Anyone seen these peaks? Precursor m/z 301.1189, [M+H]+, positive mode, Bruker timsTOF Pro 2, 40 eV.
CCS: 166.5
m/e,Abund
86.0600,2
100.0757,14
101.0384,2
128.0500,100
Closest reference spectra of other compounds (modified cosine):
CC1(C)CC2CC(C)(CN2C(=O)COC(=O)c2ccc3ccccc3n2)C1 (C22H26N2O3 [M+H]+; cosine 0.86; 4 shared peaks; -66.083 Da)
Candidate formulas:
C16H22ClFS (+0.5 ppm), C9H13F5N6 (-1.9 ppm), C16H16N2O4 (+2.1 ppm), C9H21FN4O2S2 (+8.8 ppm), C9H21N2O7P (+9.9 ppm); 42 CHNOPSFCl formulas within 10 ppm
So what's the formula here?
C16H16N2O4
Major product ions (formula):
128.0500 C9H6N+, 100.0757 C5H10NO+
Which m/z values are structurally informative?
100.0757 = methylene-morpholinium
rdbe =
10
Substructure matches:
ester, amide, benzene ring, pyridine, morpholine
2D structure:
O=C(OCC(=O)N1CCOCC1)c1ccc2ccccc2n1
